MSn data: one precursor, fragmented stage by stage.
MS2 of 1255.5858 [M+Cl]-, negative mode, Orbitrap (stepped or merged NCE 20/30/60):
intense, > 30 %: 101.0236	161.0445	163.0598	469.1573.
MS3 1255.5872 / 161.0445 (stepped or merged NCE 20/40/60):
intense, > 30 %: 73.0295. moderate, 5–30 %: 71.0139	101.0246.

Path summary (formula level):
C59H96ClO26-, minus C53H87ClO21 gives C6H9O5-
formula	C59H96O26
class	Lipids and lipid-like molecules > Prenol lipids
smiles	CC1OC(OC2C(CO)OC(OCC3OC(OC(=O)C45CCC(C)(C)CC4C4=CCC6C7(C)CCC(OC8OCC(O)C(O)C8OC8OC(CO)C(O)C(O)C8O)C(C)(C)C7CCC6(C)C4(C)CC5)C(O)C(O)C3O)C(O)C2O)C(O)C(O)C1O
name	Ciwujianoside A1
reported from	Eleutherococcus senticosus, Anemone flaccida, Caulophyllum thalictroides
